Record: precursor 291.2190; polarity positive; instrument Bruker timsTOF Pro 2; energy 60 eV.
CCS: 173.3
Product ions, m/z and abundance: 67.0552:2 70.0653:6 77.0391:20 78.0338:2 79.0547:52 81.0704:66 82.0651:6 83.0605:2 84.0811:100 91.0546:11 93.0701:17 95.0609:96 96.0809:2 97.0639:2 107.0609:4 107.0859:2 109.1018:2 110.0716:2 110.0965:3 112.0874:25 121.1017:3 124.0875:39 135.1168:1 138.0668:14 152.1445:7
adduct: [M+H]+
neutral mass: 290.2107
precursor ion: C16H27N4O+
fragments: 124.0875 C6H10N3+; 95.0609 C5H7N2+; 84.0811 C5H10N+; 81.0704 C6H9+; 79.0547 C6H7+
formula: C16H26N4O
rdbe: 6
groups: amide; tertiary amine; pyrrolidine; pyrazole
smiles: Cc1n[nH]c(C)c1NC(=O)CN1CCCC1C1CCCC1
